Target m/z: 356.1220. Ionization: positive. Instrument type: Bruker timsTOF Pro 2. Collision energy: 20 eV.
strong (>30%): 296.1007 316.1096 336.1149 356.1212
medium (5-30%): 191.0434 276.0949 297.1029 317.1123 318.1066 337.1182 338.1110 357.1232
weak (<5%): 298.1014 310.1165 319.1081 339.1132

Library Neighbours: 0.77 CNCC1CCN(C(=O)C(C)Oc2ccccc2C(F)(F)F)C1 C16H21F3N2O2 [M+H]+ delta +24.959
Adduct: [M+H]+
Formula: C16H16F3N3O3
Smiles: CCn1ncc(C(=O)Nc2ccc(CCC(=O)O)cc2)c1C(F)(F)F
